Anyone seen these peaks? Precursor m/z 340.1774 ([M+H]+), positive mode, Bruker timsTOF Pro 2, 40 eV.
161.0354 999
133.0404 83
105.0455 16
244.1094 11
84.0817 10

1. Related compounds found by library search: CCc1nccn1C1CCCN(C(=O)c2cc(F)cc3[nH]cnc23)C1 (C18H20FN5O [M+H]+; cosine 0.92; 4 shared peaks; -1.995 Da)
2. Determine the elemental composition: C18H21N5O2
3. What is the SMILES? c1cc(C(=O)N2CCCC(n3ccnc3CC)C2)cc2[nH]c(=O)[nH]c12
